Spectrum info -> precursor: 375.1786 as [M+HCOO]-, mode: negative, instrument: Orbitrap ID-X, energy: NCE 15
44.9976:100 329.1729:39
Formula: C16H22N6O2
Neutral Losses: CH2O2 (formic acid from the adduct) to 329.1729
Groups: amide; pyrrolidine; pyrazole
Smiles: CC(=O)Nc1cnn(C2CCN(C(=O)c3c(C)nn(C)c3C)C2)c1
Name: N-{1-[1-(1,3,5-trimethyl-1H-pyrazole-4-carbonyl)pyrrolidin-3-yl]-1H-pyrazol-4-yl}acetamide
